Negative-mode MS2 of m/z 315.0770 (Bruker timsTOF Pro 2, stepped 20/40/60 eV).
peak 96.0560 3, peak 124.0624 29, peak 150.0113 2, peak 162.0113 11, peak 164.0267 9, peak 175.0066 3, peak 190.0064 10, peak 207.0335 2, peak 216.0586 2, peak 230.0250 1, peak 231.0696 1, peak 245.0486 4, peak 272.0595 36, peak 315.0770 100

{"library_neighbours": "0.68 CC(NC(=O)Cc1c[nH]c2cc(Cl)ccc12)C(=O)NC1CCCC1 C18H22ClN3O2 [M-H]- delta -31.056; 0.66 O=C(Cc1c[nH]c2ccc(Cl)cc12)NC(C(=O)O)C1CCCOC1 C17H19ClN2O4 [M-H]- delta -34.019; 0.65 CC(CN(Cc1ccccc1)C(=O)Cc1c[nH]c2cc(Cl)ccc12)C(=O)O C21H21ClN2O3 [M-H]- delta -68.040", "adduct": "[M-H]-", "neutral_mass": "316.0839", "candidate_formulas": "C14H13ClN6O (+1.1 ppm), C11H13F5N2O3 (-1.1 ppm), C16H19ClF2S (-6.7 ppm), C16H22Cl2S (+7.4 ppm); 70 CHNOPSFCl formulas within 10 ppm", "formula": "C14H13ClN6O", "precursor_ion": "C14H12ClN6O-", "smiles": "c12cc(Cl)ccc1c(CC(=O)NC1(c3nnn[nH]3)CC1)c[nH]2", "name": "2-(6-chloro-1H-indol-3-yl)-N-[1-(1H-1,2,3,4-tetrazol-5-yl)cyclopropyl]acetamide"}
